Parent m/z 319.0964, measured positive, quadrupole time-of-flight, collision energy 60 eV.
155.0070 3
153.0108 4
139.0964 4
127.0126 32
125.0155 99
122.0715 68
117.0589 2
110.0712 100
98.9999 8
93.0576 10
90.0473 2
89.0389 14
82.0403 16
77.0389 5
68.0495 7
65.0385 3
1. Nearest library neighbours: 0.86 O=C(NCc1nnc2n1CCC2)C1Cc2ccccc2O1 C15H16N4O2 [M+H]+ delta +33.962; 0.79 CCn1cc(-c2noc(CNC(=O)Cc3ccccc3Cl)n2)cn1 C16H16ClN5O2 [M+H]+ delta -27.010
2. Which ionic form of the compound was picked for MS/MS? [M+H]+
3. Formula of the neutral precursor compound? C15H15ClN4O2
4. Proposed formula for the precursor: C15H16ClN4O2+
5. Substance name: 5-chloro-N-({5H,6H,7H-pyrrolo[2,1-c][1,2,4]triazol-3-yl}methyl)-2,3-dihydro-1-benzofuran-2-carboxamide
6. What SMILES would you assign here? O=C(NCc1nnc2n1CCC2)C1Cc2cc(Cl)ccc2O1
